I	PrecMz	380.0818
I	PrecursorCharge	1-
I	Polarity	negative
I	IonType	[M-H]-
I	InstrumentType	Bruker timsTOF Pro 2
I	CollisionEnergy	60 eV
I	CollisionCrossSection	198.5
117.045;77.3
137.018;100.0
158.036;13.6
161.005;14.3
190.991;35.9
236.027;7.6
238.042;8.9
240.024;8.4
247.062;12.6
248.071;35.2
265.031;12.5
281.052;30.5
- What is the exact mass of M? 381.0896
- Formula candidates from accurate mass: C18H15N5O3S (-1.3 ppm), C12H16N9O2PS (+1.4 ppm), C10H14ClF6N7 (-3.3 ppm), C9H22F2N5O3PS2 (+5.5 ppm); 150 CHNOPSFCl formulas within 10 ppm
- Predicted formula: C18H15N5O3S
- Deduce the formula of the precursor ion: C18H14N5O3S-
- What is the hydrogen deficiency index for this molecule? 14
- Functional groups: amide; carbamate; benzene ring; pyridine; thiazole
- Translate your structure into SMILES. CCOC(=O)Nc1nc2ccc(NC(=O)c3ccnc4[nH]ccc34)cc2s1
